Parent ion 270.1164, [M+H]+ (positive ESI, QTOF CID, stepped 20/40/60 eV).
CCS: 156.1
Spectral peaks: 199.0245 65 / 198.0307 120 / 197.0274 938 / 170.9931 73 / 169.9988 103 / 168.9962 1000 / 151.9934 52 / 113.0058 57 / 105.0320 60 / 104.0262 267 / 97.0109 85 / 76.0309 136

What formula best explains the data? C13H19NO3S
Resolved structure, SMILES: O=C(NC(C)CC)c1ccccc1S(=O)(=O)CC
